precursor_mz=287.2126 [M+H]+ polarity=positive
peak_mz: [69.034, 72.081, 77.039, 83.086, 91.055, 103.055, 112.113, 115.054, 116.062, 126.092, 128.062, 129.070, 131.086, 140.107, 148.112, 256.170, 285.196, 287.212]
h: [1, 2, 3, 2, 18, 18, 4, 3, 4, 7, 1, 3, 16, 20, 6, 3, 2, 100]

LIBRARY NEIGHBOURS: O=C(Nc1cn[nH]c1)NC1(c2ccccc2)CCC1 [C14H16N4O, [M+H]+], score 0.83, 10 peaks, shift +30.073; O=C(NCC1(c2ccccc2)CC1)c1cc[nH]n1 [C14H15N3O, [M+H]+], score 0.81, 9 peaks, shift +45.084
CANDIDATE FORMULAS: C18H26N2O (+2.8 ppm), C16H31O2P (-2.9 ppm), C8H24F2N8O (+4.2 ppm); 8 CHNOPSFCl formulas within 10 ppm
FORMULA: C18H26N2O
FRAGMENTS: 140.107 C8H14NO+, 131.086 C10H11+, 126.092 C7H12NO+, 103.055 C8H7+, 91.055 C7H7+
DIAGNOSTIC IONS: 77.039 = phenyl
SMILES: C1CN(C)C(CC)C1C(=O)NCC1(c2ccccc2)CC1
NAME: rac-(2R,3S)-2-ethyl-1-methyl-N-[(1-phenylcyclopropyl)methyl]pyrrolidine-3-carboxamide
INSTRUMENT: Bruker timsTOF Pro 2
COLLISION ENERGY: stepped 20/40/60 eV
CCS: 171.7
